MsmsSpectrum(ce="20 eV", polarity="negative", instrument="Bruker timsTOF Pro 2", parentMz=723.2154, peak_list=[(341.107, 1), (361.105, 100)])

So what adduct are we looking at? [2M-H]-
MolecularFormula: C15H20F2N2O4S
